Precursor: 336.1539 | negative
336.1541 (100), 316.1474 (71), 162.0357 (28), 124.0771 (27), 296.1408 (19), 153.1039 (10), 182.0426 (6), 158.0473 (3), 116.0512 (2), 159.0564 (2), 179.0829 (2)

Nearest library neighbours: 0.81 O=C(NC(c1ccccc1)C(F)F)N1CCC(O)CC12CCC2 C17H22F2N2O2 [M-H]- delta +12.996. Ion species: [M-H]-. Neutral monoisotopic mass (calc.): 337.1602. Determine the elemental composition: C17H21F2N3O2. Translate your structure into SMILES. CN1CC2C(CCCN2C(=O)NC(c2ccccc2)C(F)F)C1=O. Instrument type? Bruker timsTOF Pro 2. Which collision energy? 20 eV. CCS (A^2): 180.2.
